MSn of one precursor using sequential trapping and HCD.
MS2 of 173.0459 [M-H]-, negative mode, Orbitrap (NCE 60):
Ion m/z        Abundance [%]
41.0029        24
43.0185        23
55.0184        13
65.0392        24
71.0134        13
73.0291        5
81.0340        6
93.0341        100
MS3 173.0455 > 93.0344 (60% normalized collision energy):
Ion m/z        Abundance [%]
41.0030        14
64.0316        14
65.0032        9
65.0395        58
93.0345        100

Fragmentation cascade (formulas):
C7H9O5- -(CH4O4)-> C6H5O-
Question: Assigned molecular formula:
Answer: C7H10O5
Question: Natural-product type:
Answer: Shikimates and Phenylpropanoids > Phenolic acids (C6-C1)
Question: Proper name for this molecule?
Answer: shikimic acid
Question: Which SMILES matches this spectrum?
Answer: O=C(O)C1=CC(O)C(O)C(O)C1
